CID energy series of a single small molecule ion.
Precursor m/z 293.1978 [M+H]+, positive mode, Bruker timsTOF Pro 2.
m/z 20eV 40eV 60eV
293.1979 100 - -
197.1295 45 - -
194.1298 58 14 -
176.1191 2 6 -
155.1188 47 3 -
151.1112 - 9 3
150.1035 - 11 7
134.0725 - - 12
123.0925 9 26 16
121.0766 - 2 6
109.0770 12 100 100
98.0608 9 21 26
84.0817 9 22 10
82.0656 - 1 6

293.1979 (C15H25N4O2+) is most intense at low collision energy but is overtaken by 109.0770 (C6H9N2+) at high collision energy.
{"fragments": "197.1295 C10H17N2O2+, 194.1298 C10H16N3O+, 155.1188 C8H15N2O+, 150.1035 C8H12N3+, 134.0725 C7H8N3+, 123.0925 C7H11N2+, 109.0770 C6H9N2+, 98.0608 C5H8NO+", "formula": "C15H24N4O2", "smiles": "C1CC1N(C)C(=O)CN1CCOCC1c1c(C)n[nH]c1C"}
